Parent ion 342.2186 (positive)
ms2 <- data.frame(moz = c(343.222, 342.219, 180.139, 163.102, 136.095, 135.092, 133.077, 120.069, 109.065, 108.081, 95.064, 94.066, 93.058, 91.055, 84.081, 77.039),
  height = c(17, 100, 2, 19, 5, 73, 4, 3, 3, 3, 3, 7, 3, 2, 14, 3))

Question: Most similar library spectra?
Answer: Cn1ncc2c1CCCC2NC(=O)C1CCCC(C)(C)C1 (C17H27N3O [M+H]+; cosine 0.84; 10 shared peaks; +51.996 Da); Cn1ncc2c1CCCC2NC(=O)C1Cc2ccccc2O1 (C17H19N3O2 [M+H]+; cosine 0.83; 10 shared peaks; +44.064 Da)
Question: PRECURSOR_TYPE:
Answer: [M+H]+
Question: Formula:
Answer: C20H27N3O2
Question: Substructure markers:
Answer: 84.081 = tetrahydropyridinium (piperidine type)
Question: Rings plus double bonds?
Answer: 9
Question: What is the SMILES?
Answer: CCc1ccc(C2CCCCN2C(=O)C2CCc3cnn(C)c3C2)o1
Question: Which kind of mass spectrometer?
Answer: Bruker timsTOF Pro 2
Question: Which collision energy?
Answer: stepped 20/40/60 eV
Question: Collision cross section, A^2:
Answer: 187.8
